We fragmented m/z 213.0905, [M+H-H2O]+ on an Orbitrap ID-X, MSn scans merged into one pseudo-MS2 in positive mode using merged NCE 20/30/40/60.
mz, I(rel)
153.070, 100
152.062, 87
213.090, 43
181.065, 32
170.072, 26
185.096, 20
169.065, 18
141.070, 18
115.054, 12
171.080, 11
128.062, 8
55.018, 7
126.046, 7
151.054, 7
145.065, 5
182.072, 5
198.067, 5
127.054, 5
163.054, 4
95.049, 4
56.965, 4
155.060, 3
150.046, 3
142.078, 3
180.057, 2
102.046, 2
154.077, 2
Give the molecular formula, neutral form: C14H14O3
SMILES: COC1=CC(=O)OC(C=Cc2ccccc2)C1
Give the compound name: Kawain
What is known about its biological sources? Piper methysticum, Piper majusculum, Piper peltatum and 3 more
